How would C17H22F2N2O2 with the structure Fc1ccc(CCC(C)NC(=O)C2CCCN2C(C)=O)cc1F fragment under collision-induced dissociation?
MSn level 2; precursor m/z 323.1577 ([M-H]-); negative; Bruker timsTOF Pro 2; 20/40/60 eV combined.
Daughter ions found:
113.020 [6] C6H3F2-
113.071 [5] C5H9N2O-
141.049 [3]
141.053 [3] C8H7F2-
167.067 [7] C10H9F2-
184.095 [3] C10H12F2N-
281.148 [100] C15H19F2N2O-
323.158 [18] C17H21F2N2O2-
